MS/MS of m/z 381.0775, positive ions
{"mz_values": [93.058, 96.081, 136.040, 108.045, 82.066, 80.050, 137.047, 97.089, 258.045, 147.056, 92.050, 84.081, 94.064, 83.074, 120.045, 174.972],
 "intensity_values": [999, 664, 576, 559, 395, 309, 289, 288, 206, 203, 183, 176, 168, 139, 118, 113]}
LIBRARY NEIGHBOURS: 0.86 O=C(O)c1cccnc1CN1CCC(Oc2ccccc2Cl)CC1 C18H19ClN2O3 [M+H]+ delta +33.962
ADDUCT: [M+H]+
CANDIDATE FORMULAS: C12H21ClF3N2O2PS (+0.1 ppm), C18H18Cl2N2O3 (+2.0 ppm), C19H18F2O2S2 (-3.7 ppm), C21H14ClFN2O2 (-6.7 ppm); 185 CHNOPSFCl formulas within 10 ppm
FORMULA: C18H18Cl2N2O3
RDBE: 10
SMILES: O=C(O)c1cccnc1CN1CCCC(Oc2ccc(Cl)c(Cl)c2)C1
NAME: 2-{[3-(3,4-dichlorophenoxy)piperidin-1-yl]methyl}pyridine-3-carboxylic acid
INSTRUMENT: Bruker timsTOF Pro 2
COLLISION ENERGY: 60 eV
CCS: 180.0
